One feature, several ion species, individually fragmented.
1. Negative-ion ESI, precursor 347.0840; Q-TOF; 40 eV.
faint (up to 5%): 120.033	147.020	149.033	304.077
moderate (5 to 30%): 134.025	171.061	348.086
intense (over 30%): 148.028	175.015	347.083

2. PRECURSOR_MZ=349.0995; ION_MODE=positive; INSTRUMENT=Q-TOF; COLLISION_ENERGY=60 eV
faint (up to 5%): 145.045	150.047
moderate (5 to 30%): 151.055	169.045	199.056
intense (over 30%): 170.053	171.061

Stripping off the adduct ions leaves 348.0913 from 347.0840 as [M-H]-, 348.0922 from 349.0995 as [M+H]+.
Which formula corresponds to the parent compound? C20H13FN2O3
Which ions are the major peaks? from the [M-H]- precursor, 175.015 C8H3N2O3-; 171.061 C12H8F-; 148.028 C7H4N2O2-; 134.025 C7H4NO2-
Predicted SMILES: O=C(Nc1ccc2oc(=O)[nH]c2c1)c1cc(F)ccc1-c1ccccc1
